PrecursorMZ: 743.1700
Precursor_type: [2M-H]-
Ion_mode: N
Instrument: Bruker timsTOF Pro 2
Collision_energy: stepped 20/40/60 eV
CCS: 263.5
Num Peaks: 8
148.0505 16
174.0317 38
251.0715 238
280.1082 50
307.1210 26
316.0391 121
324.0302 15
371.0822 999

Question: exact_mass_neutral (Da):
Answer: 372.0892
Question: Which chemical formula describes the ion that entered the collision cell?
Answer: C34H31N8O8S2-
Question: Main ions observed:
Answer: 371.0822 C17H15N4O4S-, 174.0317 C8H4N3O2-
Question: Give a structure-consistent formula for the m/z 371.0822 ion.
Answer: C17H15N4O4S-
Question: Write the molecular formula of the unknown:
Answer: C17H16N4O4S
Question: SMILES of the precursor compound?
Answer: O=C(Nc1ccc2[nH]c(=O)[nH]c2c1)c1cccc(S(=O)(=O)NC2CC2)c1
